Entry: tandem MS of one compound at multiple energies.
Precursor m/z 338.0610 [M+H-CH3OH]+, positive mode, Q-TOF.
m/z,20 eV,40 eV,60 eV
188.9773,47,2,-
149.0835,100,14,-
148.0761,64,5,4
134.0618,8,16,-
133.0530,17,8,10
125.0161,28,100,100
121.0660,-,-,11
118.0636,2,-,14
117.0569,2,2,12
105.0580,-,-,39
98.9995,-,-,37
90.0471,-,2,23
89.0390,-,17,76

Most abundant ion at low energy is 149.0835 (C9H11NO+); at high energy it is 125.0161 (C7H6Cl+).
1. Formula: C17H20ClNO4S
2. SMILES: COCC(NS(=O)(=O)c1cc(C)ccc1Cl)c1cccc(OC)c1
